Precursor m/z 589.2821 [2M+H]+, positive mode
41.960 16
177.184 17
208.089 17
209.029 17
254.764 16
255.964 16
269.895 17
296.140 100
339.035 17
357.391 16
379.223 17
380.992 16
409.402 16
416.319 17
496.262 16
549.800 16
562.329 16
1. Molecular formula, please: C15H19FN2O3
2. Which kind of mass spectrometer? Bruker timsTOF Pro 2
3. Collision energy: 40 eV
4. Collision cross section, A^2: 231.6
